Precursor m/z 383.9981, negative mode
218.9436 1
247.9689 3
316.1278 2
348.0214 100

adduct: [M+Cl]-
formula: C11H16IN3O2
precursor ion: C11H16ClIN3O2-
fragments: 348.0214 C11H15IN3O2-, 247.9689 C6H7IN3-
rdbe: 5
groups: carbamate; imidazole
smiles: CC(C)(C)OC(=O)N1CCc2nc(I)[nH]c2C1
instrument: Orbitrap ID-X
collision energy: 20% (normalized)
